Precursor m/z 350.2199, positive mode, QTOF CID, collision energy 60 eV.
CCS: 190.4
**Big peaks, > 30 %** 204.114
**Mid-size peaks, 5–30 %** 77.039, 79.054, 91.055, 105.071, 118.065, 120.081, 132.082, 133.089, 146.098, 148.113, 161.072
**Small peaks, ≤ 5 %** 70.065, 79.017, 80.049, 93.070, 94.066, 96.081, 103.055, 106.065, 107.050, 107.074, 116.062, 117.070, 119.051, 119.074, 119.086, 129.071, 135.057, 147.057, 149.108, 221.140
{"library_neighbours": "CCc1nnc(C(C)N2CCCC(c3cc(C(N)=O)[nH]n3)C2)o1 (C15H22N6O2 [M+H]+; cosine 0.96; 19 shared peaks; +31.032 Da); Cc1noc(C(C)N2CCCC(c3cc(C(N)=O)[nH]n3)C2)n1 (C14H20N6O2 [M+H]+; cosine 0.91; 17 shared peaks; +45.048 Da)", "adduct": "[M+H]+", "formula": "C17H27N5O3", "fragments": "204.114 C11H14N3O+; 120.081 C8H10N+; 91.055 C7H7+", "smiles": "CC(C(=O)NCC1CCCO1)N1CCCC(c2cc(C(N)=O)[nH]n2)C1"}
